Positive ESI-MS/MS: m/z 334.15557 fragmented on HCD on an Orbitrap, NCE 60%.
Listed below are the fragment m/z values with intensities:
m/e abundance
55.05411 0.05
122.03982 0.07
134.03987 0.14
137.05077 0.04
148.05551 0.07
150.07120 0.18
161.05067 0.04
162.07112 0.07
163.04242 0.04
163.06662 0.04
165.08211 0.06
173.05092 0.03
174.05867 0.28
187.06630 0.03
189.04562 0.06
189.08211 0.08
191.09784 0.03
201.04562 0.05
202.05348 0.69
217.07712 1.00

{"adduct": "[M+H]+", "formula": "C17H20FN3O3", "smiles": "CCc1c(C(=O)NCC(C)CC(=O)O)cnn1-c1ccc(F)cc1"}
